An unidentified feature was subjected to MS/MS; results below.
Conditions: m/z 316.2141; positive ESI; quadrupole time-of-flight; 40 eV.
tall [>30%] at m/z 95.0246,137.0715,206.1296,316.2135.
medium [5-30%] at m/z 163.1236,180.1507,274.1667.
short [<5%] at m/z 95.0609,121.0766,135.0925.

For [M+H]+ the neutral molecule weighs 316.2141 - 1.0073 = 315.2068.
There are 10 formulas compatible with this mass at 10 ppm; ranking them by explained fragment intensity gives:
C17H25N5O +2.9 ppm, 100%
C15H30N3O2P -2.3 ppm, 75%
C14H26FN5O2 -0.7 ppm, 73%
C14H29N5OS -7.8 ppm, 73%
The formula C17H25N5O best accounts for the observed fragments, at +2.9 ppm and RDBE 8.
Working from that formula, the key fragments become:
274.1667 C14H20N5O+, loss of propene (C3H6)
206.1296 C11H16N3O+, loss of C6H10N2
180.1507 C10H18N3+, loss of C7H8N2O
163.1236 C10H15N2+, loss of C7H11N3O
137.0715 C7H9N2O+, loss of C10H17N3
121.0766 C7H9N2+, loss of C10H17N3O
95.0246 C4H3N2O+, loss of C13H23N3
Note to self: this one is CC(C)n1cnc(C(=O)N2CCCC(Cc3nccn3C)C2)c1, C17H25N5O.
